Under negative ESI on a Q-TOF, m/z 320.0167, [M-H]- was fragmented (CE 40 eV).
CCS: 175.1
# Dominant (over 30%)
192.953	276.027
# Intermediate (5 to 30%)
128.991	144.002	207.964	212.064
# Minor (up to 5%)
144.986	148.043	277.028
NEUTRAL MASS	321.0238
CANDIDATE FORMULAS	C12H13ClFNO4S (+0.6 ppm), C9H11ClF3NO6 (+4.0 ppm), C13H8FN3O4S (+6.3 ppm); 85 CHNOPSFCl formulas within 10 ppm
FORMULA	C12H13ClFNO4S
FRAGMENTS	276.027 C11H12ClFNO2S-; 207.964 C6H4ClFNO2S-; 192.953 C6H3ClFO2S-; 148.043 C5H10NO2S-; 128.991 C6H3ClF-
NEUTRAL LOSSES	CO2 (carbon dioxide) to 276.027
SMILES	O=C(O)C1CCCN(S(=O)(=O)c2cc(F)cc(Cl)c2)C1
